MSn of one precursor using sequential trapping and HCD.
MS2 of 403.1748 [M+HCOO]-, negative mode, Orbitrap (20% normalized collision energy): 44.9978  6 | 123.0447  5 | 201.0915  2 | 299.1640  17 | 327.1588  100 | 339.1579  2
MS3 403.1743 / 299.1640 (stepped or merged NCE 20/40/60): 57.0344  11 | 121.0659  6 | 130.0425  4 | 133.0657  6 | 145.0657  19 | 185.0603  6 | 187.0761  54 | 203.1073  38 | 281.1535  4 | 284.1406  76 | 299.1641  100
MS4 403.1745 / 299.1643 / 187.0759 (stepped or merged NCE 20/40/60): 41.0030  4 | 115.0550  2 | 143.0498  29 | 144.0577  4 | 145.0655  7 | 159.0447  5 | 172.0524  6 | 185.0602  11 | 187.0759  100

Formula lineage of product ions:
C22H27O7-, minus C3H4O4 gives C19H23O3-, minus C7H12O gives C12H11O2-
{"formula": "C21H26O5", "class": "Lipids and lipid-like molecules > Steroids and steroid derivatives > Hydroxysteroids", "name": "prednisone", "smiles": "CC12C=CC(=O)C=C1CCC1C2C(=O)CC2(C)C1CCC2(O)C(=O)CO"}
